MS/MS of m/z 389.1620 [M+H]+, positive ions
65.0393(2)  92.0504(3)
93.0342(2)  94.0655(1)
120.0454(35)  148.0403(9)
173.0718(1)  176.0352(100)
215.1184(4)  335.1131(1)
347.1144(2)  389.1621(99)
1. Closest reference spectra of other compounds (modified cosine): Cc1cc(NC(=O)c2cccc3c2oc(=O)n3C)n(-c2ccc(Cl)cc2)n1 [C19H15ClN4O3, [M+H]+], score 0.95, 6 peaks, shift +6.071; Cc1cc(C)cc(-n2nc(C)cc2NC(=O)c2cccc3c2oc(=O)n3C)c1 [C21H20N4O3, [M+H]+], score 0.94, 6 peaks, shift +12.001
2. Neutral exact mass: 388.1535
3. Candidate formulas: C22H20N4O3 (+3.0 ppm), C14H25ClN8OS (-3.4 ppm), C20H30Cl2O3 (-6.4 ppm); 116 CHNOPSFCl formulas within 10 ppm
4. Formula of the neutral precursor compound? C22H20N4O3
5. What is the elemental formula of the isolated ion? C22H21N4O3+
6. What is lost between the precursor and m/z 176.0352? C13H15N3
7. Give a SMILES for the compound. CC1CC1c1cc(NC(=O)c2cccc3c2oc(=O)n3C)n(-c2ccccc2)n1
8. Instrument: Bruker timsTOF Pro 2
9. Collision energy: stepped 20/40/60 eV
10. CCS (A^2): 194.6
